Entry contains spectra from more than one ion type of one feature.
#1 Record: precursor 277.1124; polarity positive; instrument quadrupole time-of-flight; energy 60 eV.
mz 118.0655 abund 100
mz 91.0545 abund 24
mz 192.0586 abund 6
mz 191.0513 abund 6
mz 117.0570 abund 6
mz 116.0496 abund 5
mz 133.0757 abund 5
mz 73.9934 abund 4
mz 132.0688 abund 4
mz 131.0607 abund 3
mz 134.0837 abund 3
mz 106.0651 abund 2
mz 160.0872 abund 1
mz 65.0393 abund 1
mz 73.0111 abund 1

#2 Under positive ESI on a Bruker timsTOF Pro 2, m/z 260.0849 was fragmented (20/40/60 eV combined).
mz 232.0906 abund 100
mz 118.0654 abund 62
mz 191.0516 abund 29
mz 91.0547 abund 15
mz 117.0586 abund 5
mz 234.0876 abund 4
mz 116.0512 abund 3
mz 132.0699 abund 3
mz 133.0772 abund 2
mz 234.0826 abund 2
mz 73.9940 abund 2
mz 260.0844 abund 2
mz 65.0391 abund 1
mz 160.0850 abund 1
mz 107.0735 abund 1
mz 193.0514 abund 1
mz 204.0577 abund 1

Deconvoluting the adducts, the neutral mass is 276.1051 from 277.1124 as [M+H]+, 276.1042 from 260.0849 as [M+H-NH3]+.
Question: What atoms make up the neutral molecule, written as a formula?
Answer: C13H16N4OS
Question: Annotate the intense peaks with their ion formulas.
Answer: from the [M+H]+ precursor, 192.0586 C9H10N3S+, 91.0545 C7H7+
Question: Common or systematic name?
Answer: 2-{[5-(4-methylphenyl)-4H-1,2,4-triazol-3-yl]sulfanyl}butanamide
Question: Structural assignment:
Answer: NC(=O)C(CC)Sc1nnc(-c2ccc(C)cc2)[nH]1
